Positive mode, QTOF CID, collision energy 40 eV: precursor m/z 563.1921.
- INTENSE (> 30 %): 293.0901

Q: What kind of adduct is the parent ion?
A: [2M+Na]+
Q: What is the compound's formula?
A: C15H14N2O3
Q: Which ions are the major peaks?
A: 293.0901 C15H14N2NaO3+
